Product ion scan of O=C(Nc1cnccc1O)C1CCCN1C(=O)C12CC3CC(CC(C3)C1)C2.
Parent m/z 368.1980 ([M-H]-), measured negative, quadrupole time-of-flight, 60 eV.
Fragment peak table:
108.033 14 C5H4N2O-
109.041 100 C5H5N2O-
119.025 7 C6H3N2O-
135.020 9 C6H3N2O2-
